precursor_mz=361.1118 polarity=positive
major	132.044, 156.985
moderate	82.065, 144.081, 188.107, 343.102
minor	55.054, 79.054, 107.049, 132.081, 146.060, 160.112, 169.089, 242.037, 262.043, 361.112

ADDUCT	[M+H]+
CANDIDATE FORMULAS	C12H12N10O4 (+0.6 ppm), C19H18ClFN2O2 (+1.2 ppm), C14H23F3O3S2 (+1.3 ppm), C14H21ClF4N2S (-1.4 ppm), C10H25N4O4PS2 (-2.7 ppm); 59 CHNOPSFCl formulas within 5 ppm
FORMULA	C19H18ClFN2O2
PRECURSOR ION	C19H19ClFN2O2+
NEUTRAL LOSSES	H2O (water) to 343.102
SMILES	Cc1cc(NC(=O)c2c(F)cccc2Cl)ccc1N1CCCCC1=O
INSTRUMENT	Orbitrap ID-X
COLLISION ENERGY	NCE 60
